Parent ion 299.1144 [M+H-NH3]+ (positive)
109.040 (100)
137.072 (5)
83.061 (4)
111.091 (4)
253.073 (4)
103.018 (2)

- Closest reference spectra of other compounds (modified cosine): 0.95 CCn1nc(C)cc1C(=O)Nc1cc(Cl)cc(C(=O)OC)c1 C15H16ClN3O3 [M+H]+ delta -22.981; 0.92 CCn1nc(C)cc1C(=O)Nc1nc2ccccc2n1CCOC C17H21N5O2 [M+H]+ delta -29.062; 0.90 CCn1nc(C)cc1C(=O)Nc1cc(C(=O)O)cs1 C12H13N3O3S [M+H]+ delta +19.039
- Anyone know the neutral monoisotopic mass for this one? 315.1331
- Identify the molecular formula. C15H17N5O3
- MS2 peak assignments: 253.073 C13H9N4O2+, 137.072 C7H9N2O+, 111.091 C6H11N2+, 109.040 C5H5N2O+, 83.061 C4H7N2+
- What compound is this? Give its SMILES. C(=O)(NC(N)=O)c1cccc(NC(=O)c2cc(C)nn2CC)c1
- Instrument: Bruker timsTOF Pro 2
- CE: 40 eV
- CCS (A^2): 175.3
